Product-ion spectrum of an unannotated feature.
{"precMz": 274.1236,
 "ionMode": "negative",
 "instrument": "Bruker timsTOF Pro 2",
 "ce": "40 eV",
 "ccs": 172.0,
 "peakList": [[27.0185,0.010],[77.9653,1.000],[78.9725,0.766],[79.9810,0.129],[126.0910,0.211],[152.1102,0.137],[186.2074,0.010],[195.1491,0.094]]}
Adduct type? [M-H]-
What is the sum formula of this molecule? C11H21N3O3S
Output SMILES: CC(C)(C(=O)N1CCN(S(N)(=O)=O)CC1)C1CC1
